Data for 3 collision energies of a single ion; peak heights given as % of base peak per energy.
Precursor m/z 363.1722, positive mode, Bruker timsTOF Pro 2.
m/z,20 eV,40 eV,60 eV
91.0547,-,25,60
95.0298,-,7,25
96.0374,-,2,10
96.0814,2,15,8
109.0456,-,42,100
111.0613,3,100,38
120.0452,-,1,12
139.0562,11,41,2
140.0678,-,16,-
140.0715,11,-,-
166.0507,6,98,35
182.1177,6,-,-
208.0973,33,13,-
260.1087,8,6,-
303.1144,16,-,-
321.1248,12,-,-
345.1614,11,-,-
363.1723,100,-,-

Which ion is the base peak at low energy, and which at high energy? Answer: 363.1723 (C19H24FN2O4+) and 109.0456 (C7H6F+), respectively.
Adduct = [M+H]+
Formula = C19H23FN2O4
Smiles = Cc1[nH]c(C(=O)NCc2ccc(CO)c(F)c2)c(C)c1C(=O)OC(C)C
Name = propan-2-yl 5-({[3-fluoro-4-(hydroxymethyl)phenyl]methyl}carbamoyl)-2,4-dimethyl-1H-pyrrole-3-carboxylate
